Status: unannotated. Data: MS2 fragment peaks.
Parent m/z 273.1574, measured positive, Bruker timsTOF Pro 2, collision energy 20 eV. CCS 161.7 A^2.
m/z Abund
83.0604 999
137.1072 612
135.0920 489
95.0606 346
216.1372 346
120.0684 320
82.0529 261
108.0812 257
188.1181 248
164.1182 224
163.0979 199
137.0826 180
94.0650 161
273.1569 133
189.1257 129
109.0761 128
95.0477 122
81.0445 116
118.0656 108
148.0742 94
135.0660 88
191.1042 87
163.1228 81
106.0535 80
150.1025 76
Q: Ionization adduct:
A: [M+H]+
Q: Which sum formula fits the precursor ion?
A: C12H17N8+
Q: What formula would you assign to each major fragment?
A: 137.1072 C8H13N2+; 135.0920 C8H11N2+; 120.0684 C7H8N2+; 108.0812 C7H10N+; 95.0606 C5H7N2+; 94.0650 C6H8N+; 83.0604 C4H7N2+; 82.0529 C4H6N2+
Q: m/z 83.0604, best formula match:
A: C4H7N2+
Q: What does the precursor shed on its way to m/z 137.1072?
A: C4H4N6
Q: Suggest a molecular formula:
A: C12H16N8
Q: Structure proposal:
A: Cc1cnn(C(C)C(C)Nc2ccc3nnnn3n2)c1
